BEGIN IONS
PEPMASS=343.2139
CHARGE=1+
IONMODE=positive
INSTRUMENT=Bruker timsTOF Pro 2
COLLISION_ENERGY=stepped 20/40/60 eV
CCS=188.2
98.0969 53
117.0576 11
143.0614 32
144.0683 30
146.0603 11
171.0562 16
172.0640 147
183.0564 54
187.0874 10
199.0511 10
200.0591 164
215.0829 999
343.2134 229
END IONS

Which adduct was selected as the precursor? [M+H]+. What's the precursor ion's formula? C19H27N4O2+. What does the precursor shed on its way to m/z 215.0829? C7H16N2. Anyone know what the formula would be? C19H26N4O2. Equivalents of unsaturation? 9. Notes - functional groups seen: amide; methoxy; tertiary amine; benzene ring; piperidine; pyrazole. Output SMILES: COc1ccccc1-n1ncc(C(=O)N(C)C2CCN(C)CC2)c1C. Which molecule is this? 1-(2-methoxyphenyl)-N,5-dimethyl-N-(1-methylpiperidin-4-yl)-1H-pyrazole-4-carboxamide.
